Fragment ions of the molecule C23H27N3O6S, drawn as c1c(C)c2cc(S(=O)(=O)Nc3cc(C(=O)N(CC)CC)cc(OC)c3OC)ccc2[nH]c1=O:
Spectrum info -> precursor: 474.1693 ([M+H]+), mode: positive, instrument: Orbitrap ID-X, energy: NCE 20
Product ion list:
**Intense** 181.073 [C9H11NO3+]; 252.147 [C13H20N2O3+]; 401.081 [C19H17N2O6S+]
**Moderate** 153.079 [C8H11NO2+]; 251.139 [C13H19N2O3+]; 474.170 [C23H28N3O6S+]
